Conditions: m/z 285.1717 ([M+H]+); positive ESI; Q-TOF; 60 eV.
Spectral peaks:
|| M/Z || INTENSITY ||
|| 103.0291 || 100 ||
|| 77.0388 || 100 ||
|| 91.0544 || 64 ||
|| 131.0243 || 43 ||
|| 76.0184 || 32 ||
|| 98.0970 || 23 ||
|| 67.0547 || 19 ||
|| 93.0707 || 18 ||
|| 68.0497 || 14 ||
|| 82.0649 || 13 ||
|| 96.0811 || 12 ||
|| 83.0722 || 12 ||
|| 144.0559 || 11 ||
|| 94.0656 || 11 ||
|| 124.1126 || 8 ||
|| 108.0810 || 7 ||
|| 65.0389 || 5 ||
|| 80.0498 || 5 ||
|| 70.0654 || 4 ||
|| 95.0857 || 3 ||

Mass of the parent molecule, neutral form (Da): 284.1637. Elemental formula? C16H20N4O. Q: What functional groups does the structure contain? amide; tertiary amine; nitrile; pyridine; piperidine; pyrrolidine. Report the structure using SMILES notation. CN(C(=O)c1cnccc1C#N)C1CC2CCC(C1)N2C. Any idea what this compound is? 4-cyano-N-methyl-N-{8-methyl-8-azabicyclo[3.2.1]octan-3-yl}pyridine-3-carboxamide.
